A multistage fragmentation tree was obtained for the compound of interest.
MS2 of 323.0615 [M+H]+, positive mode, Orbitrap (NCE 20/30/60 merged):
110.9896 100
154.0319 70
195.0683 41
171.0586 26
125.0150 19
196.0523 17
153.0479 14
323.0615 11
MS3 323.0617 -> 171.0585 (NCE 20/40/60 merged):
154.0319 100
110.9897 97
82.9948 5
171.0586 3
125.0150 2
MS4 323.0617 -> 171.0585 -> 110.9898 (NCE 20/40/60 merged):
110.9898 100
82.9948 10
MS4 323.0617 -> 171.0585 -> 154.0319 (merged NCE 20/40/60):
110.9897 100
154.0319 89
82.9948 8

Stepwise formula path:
C15H16ClN2O2S+ -(C8H5ClO)-> C7H11N2OS+ -(C2H8N2)-> C5H3OS+
C15H16ClN2O2S+ -(C8H5ClO)-> C7H11N2OS+ -(H3N)-> C7H8NOS+
Neutral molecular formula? C15H15ClN2O2S. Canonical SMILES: C(C(=O)NCCNC(=O)c1cccs1)c1ccc(Cl)cc1.
